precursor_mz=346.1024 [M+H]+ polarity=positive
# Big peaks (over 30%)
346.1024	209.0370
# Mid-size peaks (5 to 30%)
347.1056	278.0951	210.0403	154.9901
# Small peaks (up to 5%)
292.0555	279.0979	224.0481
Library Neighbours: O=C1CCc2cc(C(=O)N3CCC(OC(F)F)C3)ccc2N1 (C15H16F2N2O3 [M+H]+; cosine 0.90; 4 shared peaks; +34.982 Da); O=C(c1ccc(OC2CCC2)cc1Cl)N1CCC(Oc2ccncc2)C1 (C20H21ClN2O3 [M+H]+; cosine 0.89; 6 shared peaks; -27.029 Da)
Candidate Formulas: C15H10F3N7 (+0.4 ppm), C11H24ClN3O3S2 (+1.0 ppm), C16H18ClF2NO3 (+2.3 ppm), C12H11N9O4 (+5.0 ppm), C17H19N3OS2 (-5.3 ppm); 81 CHNOPSFCl formulas within 10 ppm
Formula: C16H18ClF2NO3
Groups: amide; benzene ring; pyrrolidine; aryl chloride
Smiles: O=C(c1ccc(OC2CCC2)cc1Cl)N1CCC(OC(F)F)C1
Instrument: Bruker timsTOF Pro 2
Collision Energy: 20 eV
Ccs: 179.3
